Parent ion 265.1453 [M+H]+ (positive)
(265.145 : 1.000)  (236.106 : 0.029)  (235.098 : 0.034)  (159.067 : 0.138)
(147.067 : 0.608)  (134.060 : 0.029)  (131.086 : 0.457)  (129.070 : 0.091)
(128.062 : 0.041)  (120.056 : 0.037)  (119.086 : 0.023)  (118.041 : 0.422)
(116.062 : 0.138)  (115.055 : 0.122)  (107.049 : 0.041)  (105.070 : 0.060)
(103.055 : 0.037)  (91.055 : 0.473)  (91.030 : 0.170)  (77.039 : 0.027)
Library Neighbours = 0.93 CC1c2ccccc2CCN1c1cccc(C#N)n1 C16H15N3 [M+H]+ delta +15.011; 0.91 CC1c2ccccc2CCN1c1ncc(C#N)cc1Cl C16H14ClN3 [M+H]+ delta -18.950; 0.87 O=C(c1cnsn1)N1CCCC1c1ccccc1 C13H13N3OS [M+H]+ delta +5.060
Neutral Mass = 264.1375
Formula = C16H16N4
Fragments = 159.067 C8H7N4+; 147.067 C7H7N4+; 131.086 C10H11+; 118.041 C6H4N3+; 116.062 C9H8+; 115.055 C9H7+; 91.055 C7H7+; 91.030 C5H3N2+
Diagnostic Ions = 91.055 = benzyl/tropylium
Smiles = CC1c2ccccc2CCN1c1ccc(C#N)c(N)n1
Name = 2-amino-6-(1-methyl-1,2,3,4-tetrahydroisoquinolin-2-yl)pyridine-3-carbonitrile
Instrument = Bruker timsTOF Pro 2
Collision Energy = 20/40/60 eV combined
Ccs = 167.2
